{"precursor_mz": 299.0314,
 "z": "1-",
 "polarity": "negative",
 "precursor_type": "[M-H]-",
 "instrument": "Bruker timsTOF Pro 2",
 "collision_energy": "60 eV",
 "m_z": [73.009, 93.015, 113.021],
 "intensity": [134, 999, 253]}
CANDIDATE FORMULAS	C10H4F4N6O (+1.3 ppm), C12H10F2N2O3S (+2.2 ppm), C15H9FN2O2S (+6.0 ppm), C8H10F2N2O8 (-6.2 ppm), C14H17ClOS2 (-7.5 ppm); 70 CHNOPSFCl formulas within 10 ppm
FORMULA	C12H10F2N2O3S
FRAGMENTS	113.021 C6H3F2-; 93.015 C6H2F-; 73.009 C6H-
GROUPS	sulfonamide; benzene ring; pyridine; aryl fluoride
SMILES	Cc1ccc(NS(=O)(=O)c2c(F)cccc2F)c(O)n1
